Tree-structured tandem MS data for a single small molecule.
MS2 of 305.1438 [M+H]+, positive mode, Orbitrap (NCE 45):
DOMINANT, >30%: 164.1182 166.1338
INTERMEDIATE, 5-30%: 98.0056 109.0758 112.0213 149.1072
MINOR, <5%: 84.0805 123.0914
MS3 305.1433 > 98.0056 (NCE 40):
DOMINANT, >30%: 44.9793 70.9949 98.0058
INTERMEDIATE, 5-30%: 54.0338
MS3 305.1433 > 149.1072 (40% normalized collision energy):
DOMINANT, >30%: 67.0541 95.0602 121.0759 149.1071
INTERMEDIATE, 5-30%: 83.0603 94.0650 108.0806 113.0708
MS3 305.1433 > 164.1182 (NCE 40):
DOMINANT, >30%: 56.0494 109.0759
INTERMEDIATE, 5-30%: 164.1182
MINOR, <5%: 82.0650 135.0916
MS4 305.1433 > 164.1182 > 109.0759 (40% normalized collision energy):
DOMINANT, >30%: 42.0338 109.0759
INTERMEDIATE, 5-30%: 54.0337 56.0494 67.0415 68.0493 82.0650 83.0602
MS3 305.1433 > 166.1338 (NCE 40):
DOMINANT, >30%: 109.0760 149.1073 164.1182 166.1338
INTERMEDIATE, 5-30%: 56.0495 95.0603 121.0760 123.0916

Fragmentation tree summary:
C15H21N4OS+ -(C11H17N3O)-> C4H4NS+
C15H21N4OS+ -(C6H8N2OS)-> C9H13N2+
C15H21N4OS+ -(C6H7NOS)-> C9H14N3+ -(C3H5N)-> C6H9N2+
C15H21N4OS+ -(C6H5NOS)-> C9H16N3+
What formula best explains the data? C15H20N4OS. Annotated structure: Cc1cc(C2CCN(C(=O)CCc3cncs3)CC2)n[nH]1.
